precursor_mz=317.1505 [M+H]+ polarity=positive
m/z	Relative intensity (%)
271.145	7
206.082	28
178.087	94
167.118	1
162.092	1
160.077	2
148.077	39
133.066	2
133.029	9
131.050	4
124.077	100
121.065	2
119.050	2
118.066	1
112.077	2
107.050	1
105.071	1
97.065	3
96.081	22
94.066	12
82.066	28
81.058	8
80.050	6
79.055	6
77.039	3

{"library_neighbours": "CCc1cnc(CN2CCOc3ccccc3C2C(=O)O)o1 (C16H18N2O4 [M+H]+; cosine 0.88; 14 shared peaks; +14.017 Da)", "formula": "C17H20N2O4", "fragments": "178.087 C10H12NO2+, 148.077 C9H10NO+, 124.077 C7H10NO+", "name": "4-{[5-(propan-2-yl)-1,3-oxazol-2-yl]methyl}-2,3,4,5-tetrahydro-1,4-benzoxazepine-5-carboxylic acid", "smiles": "CC(C)c1cnc(CN2CCOc3ccccc3C2C(=O)O)o1", "instrument": "Bruker timsTOF Pro 2", "collision_energy": "40 eV", "ccs": "174.7"}
